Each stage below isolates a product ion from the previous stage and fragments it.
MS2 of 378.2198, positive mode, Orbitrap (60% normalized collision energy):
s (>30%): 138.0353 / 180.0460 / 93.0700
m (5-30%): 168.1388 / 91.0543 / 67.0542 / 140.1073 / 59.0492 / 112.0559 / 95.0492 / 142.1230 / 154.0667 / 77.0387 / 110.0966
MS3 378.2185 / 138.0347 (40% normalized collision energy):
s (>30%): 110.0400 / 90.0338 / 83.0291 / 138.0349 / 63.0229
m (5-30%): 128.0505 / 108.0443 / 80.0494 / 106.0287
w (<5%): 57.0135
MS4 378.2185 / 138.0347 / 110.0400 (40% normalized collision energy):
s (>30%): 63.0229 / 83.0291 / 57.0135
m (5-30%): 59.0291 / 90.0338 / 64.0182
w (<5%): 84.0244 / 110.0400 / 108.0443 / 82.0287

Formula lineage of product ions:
C20H29FN3O3+, minus C13H24N2O2 gives C7H5FNO+, minus CO gives C6H5FN+
{"adduct": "[M+H]+", "formula": "C20H28FN3O3", "smiles": "COCCN1C2CCC1CC(N(C)C(=O)c1ccc(NC(C)=O)c(F)c1)C2"}
